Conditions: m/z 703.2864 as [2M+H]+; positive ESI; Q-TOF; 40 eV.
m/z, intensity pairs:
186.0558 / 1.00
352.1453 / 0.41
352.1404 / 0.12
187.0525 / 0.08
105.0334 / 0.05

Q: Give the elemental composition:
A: C20H18FN3O2
Q: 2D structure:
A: Cc1noc(-c2ccccc2)c1C(=O)N1CCN(C)c2ccc(F)cc21
Q: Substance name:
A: 6-fluoro-1-methyl-4-(3-methyl-5-phenyl-1,2-oxazole-4-carbonyl)-1,2,3,4-tetrahydroquinoxaline
